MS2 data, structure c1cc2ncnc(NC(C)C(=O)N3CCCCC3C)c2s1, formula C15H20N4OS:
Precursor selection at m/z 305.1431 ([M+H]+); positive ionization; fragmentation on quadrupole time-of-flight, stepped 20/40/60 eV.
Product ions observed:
100.113 / 14 [C6H14N+]
110.007 / 3
125.018 / 2
134.007 / 6
135.003 / 3 [C6H3N2S+]
137.018 / 4 [C6H5N2S+]
151.033 / 41
153.029 / 2
178.044 / 100 [C8H8N3S+]
180.040 / 5
206.039 / 3 [C9H8N3OS+]
305.144 / 56 [C15H21N4OS+]
CCS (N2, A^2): 175.8
